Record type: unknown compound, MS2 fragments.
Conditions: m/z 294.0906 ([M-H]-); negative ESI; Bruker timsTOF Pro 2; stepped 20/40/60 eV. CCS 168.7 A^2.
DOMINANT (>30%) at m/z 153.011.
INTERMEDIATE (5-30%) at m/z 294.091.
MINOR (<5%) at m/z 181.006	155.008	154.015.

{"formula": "C15H18ClNO3", "smiles": "C1OCC1(CC)CNC(=O)C1COc2ccc(Cl)cc21"}
